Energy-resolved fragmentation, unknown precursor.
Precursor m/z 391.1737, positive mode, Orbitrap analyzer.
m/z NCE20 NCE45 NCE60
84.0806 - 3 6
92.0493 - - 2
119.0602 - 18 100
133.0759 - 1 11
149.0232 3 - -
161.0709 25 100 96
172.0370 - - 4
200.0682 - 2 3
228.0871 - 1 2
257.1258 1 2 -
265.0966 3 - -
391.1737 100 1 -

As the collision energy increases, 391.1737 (C20H22F3N4O+) gives way to 119.0602 (C7H7N2+) as the dominant ion.
What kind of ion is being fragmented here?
[M+H]+
Give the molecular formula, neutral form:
C20H21F3N4O
How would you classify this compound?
Organoheterocyclic compounds > Diazinanes > Piperazines
What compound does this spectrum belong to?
Flibanserin
SMILES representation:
O=c1[nH]c2ccccc2n1CCN1CCN(c2cccc(C(F)(F)F)c2)CC1
